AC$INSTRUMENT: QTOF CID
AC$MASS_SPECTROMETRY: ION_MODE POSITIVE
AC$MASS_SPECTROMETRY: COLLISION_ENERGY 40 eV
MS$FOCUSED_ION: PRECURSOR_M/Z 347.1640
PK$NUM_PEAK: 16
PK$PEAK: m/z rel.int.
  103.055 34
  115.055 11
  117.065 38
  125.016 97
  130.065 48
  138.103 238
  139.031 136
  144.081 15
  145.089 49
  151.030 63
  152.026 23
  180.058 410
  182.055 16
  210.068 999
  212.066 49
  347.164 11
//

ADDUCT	[M+H]+
NEUTRAL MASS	346.1560
FORMULA	C18H23ClN4O
PRECURSOR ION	C18H24ClN4O+
FRAGMENTS	210.068 C11H13ClNO+; 180.058 C10H11ClN+; 139.031 C8H8Cl+; 138.103 C7H12N3+; 125.016 C7H6Cl+
DIAGNOSTIC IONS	125.016 = chlorobenzyl
SMILES	Clc1ccc(C2CN(Cc3nnc4n3CCCCC4)CCO2)cc1
